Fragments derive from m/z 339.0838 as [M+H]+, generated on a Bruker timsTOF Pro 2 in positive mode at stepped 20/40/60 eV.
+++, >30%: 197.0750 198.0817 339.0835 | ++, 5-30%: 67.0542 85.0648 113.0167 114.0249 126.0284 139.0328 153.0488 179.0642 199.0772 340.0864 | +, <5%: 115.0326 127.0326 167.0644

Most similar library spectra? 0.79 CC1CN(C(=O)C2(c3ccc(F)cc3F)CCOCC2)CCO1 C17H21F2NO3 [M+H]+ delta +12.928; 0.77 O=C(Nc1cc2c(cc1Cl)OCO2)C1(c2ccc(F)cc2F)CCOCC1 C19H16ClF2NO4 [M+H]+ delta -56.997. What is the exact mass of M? 338.0759. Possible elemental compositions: C15H18N2O3S2 (+1.9 ppm), C12H14ClF3N4O2 (+2.3 ppm), C7H15Cl2F3N8 (+4.9 ppm), C11H14N8OS2 (+9.8 ppm), C26H10O (+9.9 ppm); 108 CHNOPSFCl formulas within 10 ppm. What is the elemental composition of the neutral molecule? C15H18N2O3S2. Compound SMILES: O=S(=O)(Cc1csc(NCC2CCCO2)n1)c1ccccc1.
